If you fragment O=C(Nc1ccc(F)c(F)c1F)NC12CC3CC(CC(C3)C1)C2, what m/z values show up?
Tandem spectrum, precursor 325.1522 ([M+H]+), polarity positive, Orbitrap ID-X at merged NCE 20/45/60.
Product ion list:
67.0541 (29), 69.0697 (2), 79.0541 (15, C6H7+), 81.0697 (6, C6H9+), 91.0542 (2), 93.0697 (28, C7H9+), 107.0854 (17, C8H11+), 135.1168 (100, C10H15+), 148.0369 (6, C6H5F3N+), 191.0430 (6, C7H6F3N2O+), 325.1525 (39, C17H20F3N2O+)
